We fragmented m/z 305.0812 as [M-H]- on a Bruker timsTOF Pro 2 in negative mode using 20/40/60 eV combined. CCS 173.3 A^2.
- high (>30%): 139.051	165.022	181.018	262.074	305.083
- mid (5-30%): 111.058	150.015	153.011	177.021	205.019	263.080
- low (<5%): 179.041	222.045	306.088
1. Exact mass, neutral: 306.0884
2. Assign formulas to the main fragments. 205.019 C10H6ClN2O-
3. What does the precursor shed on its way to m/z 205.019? C4H8N2O
4. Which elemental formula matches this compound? C14H15ClN4O2
5. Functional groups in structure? amide, benzene ring, aryl chloride
6. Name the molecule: 2-[2-(4-chloro-2-methylphenyl)-5-oxo-2,5-dihydro-1H-1,2,4-triazol-1-yl]-N-cyclopropylacetamide
7. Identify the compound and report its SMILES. Cc1cc(Cl)ccc1-n1cnc(=O)n1CC(=O)NC1CC1
